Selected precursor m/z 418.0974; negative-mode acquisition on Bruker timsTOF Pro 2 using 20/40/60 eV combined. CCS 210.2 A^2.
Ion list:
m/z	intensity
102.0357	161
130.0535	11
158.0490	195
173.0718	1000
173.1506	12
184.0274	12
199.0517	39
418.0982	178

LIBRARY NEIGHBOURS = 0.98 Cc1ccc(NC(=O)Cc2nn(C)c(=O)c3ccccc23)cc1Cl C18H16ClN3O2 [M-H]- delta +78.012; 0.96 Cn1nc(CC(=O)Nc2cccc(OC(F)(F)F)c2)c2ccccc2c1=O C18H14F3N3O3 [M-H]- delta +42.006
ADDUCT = [M-H]-
FORMULA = C23H18ClN3O3
FRAGMENTS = 199.0517 C11H7N2O2-, 173.0718 C10H9N2O-, 102.0357 C7H4N-
GROUPS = amide, benzene ring, aryl chloride
SMILES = Clc1ccccc1Oc1ccc(NC(=O)Cc2nn(C)c(=O)c3ccccc23)cc1
